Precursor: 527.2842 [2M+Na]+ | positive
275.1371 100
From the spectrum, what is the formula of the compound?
C13H20N2O3
Instrument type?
Bruker timsTOF Pro 2
Energy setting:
40 eV
Collision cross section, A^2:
232.0
